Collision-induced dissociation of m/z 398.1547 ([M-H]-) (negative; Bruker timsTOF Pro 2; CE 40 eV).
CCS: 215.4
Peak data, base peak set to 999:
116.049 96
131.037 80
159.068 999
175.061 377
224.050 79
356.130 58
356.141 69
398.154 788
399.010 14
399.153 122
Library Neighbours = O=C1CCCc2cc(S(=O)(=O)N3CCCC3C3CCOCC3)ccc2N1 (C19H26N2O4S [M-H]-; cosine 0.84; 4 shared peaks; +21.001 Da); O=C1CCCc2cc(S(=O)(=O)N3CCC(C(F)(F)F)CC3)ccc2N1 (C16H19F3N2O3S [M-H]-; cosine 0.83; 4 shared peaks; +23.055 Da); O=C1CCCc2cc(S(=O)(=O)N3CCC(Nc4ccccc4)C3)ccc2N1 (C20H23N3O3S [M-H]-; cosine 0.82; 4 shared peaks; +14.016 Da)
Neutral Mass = 399.1617
Formula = C21H25N3O3S
Fragments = 159.068 C10H9NO-, 131.037 C8H5NO-, 116.049 C8H6N-
Rdbe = 11
Smiles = Cc1cccc(N2CCN(S(=O)(=O)c3ccc4c(c3)CCCC(=O)N4)CC2)c1
